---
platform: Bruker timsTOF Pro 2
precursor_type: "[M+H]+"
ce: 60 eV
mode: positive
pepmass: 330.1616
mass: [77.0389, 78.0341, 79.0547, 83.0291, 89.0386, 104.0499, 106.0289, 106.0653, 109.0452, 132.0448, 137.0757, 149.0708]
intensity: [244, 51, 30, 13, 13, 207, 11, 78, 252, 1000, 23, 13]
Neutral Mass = 329.1540
Fragments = 132.0448 C8H6NO+, 109.0452 C7H6F+, 77.0389 C6H5+
Diagnostic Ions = 109.0452 = fluorobenzyl; 77.0389 = phenyl
Formula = C18H20FN3O2
Rdbe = 10
Groups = amide, urea, benzene ring, aryl fluoride
Smiles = CC(C)(C(=O)NCc1cccc(NC(N)=O)c1)c1ccccc1F
